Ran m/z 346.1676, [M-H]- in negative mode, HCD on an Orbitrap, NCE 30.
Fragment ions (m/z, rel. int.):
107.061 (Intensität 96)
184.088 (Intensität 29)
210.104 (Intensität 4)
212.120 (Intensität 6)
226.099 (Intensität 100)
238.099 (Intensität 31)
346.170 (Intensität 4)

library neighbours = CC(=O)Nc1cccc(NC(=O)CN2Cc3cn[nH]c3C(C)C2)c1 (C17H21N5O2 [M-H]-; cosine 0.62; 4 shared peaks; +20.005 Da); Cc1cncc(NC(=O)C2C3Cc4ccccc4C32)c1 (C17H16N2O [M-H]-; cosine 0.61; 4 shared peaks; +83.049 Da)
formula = C20H21N5O
precursor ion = C20H20N5O-
smiles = Cc1cccc(-c2nnc3n2CC(C(=O)Nc2cc(C)ccn2)CC3)c1
